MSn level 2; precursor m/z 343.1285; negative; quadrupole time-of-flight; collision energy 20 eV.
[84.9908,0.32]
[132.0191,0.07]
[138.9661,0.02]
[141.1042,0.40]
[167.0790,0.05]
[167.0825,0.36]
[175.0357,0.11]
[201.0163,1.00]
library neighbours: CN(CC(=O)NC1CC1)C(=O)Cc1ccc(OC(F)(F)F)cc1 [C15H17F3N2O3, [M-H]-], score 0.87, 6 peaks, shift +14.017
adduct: [M-H]-
candidate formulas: C10H24N4O7S (-2.3 ppm), C16H19F3N2O3 (+2.9 ppm), C14H21F5N2S (+3.5 ppm); 71 CHNOPSFCl formulas within 10 ppm
formula: C16H19F3N2O3
fragments: 167.0825 C8H11N2O2-; 141.1042 C7H13N2O-; 132.0191 C6H3F3-; 84.9908 CF3O-
rdbe: 7
smiles: c1(CC(=O)N(CC(N)=O)C2CCCC2)ccc(OC(F)(F)F)cc1
